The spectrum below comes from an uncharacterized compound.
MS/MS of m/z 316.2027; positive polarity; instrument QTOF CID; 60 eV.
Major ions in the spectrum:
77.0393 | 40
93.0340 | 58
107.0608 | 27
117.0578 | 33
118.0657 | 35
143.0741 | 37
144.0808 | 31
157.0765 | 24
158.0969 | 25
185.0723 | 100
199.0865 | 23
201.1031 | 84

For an [M+H]+ ion, the uncharged species has mass 316.2027 - 1.0073 = 315.1954 Da.
18 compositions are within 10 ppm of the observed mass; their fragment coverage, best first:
C18H25N3O2 +2.4 ppm, 100%
C11H22FN9O +7.3 ppm, 65%
C13H26ClN7 +5.1 ppm, 60%
C16H30NO3P -2.9 ppm, 59%
Note: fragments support C18H25N3O2 best. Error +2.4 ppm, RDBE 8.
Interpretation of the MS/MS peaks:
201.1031 C12H13N2O+, loss of C6H13NO
185.0723 C11H9N2O+, loss of C7H17NO
157.0765 C10H9N2+, loss of C8H17NO2
107.0608 C6H7N2+, loss of C12H19NO2
77.0393 C6H5+, loss of C12H21N3O2; phenyl
The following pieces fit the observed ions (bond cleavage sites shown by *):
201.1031 *Cc1c(C)n(C)n(-c2ccccc2)c1=O
185.0723 *c1c(C)n(C)n(-c2ccccc2)c1=O
77.0393 *c1ccccc1
Name: 1,5-dimethyl-4-({[2-(oxolan-2-yl)ethyl]amino}methyl)-2-phenyl-2,3-dihydro-1H-pyrazol-3-one; Formula: C18H25N3O2; SMILES: Cc1c(CNCCC2CCCO2)c(=O)n(-c2ccccc2)n1C
